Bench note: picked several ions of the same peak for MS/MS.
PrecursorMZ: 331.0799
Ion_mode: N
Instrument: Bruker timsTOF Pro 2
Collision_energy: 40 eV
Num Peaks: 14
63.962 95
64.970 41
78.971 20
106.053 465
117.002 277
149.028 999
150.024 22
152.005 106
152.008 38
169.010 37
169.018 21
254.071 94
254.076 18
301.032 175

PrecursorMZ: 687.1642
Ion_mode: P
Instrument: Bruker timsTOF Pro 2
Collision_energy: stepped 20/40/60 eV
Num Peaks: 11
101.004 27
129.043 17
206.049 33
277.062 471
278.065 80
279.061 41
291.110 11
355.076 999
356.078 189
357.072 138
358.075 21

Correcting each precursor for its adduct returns 332.0872 from 331.0799 as [M-H]-; 332.0875 from 687.1642 as [2M+Na]+.
Assigned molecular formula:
C13H20N2O4S2
Identify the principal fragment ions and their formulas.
from the [2M+Na]+ precursor, 355.076 C13H20N2NaO4S2+
Suggested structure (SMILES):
CS(C)(=O)=Nc1ccccc1NS(=O)(=O)CC1CCCO1
